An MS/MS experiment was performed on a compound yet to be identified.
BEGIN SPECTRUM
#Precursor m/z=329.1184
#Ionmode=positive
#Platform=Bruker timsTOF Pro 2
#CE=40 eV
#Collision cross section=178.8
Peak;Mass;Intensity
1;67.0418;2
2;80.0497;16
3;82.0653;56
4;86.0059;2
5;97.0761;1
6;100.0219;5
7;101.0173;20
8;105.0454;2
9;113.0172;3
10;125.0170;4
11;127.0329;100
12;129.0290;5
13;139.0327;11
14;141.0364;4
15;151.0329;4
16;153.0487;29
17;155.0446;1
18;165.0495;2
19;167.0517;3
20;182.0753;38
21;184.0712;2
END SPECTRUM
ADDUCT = [M+H]+
FORMULA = C15H16N6OS
SMILES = c1cncc(-c2noc(CN3CCN(c4nccs4)CC3)n2)c1
